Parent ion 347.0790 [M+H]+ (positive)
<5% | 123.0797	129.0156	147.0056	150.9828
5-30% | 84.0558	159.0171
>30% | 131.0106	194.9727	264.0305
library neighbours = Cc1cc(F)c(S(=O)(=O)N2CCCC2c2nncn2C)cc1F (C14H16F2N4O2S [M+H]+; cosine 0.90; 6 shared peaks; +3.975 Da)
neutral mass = 346.0711
formula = C13H13F3N4O2S
smiles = Fc1c(F)cc(S(=O)(=O)N2CCCC2c2nncn2C)cc1F
instrument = Bruker timsTOF Pro 2
collision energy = 40 eV
ccs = 172.4
